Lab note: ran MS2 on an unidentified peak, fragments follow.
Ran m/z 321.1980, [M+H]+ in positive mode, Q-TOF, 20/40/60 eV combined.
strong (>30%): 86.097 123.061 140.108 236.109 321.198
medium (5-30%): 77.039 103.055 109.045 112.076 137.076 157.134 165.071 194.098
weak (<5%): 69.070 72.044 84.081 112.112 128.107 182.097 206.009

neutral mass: 320.1900
precursor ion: C18H26FN2O2+
fragments: 140.108 C8H14NO+, 123.061 C8H8F+, 86.097 C5H12N+
diagnostic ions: 109.045 = fluorobenzyl, 77.039 = phenyl
formula: C18H25FN2O2
rdbe: 7
groups: amide, benzene ring, piperidine, aryl fluoride
smiles: CC(CC(=O)NCCC(=O)N1CCCCC1)c1ccccc1F
